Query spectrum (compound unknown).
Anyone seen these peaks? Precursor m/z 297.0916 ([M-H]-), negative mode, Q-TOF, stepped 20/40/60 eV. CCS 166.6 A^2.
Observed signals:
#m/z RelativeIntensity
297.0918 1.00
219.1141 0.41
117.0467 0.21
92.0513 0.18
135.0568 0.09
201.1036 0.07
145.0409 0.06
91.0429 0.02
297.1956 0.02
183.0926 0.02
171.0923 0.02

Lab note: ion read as [M-H]-, so M = 297.0916 + 1.0073 = 298.0989 Da.
The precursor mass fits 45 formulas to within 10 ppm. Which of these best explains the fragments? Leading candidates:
C13H18N2O4S +0.5 ppm, 100%
C12H16FN4O2P -2.1 ppm, 100%
C11H15FN6OS -7.8 ppm, 100%
Tied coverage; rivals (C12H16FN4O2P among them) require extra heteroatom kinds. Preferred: C13H18N2O4S, +0.5 ppm, RDBE 6.
Here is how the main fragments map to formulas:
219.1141 C12H15N2O2-, loss of CH2O2S
201.1036 C12H13N2O-, loss of CH4O3S
145.0409 C8H5N2O-, loss of C5H12O3S
135.0568 C7H7N2O-, loss of C6H10O3S
117.0467 C7H5N2-, loss of C6H12O4S
92.0513 C6H6N-, loss of C7H11NO4S
Cleavage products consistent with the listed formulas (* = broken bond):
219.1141 *Nc1ccccc1C(=O)NCC1CCCO1
145.0409 *CNC(=O)c1ccccc1N*
135.0568 *NC(=O)c1ccccc1N*
92.0513 *Nc1ccccc1*
Spectrum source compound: CS(=O)(=O)Nc1ccccc1C(=O)NCC1CCCO1, C13H18N2O4S.
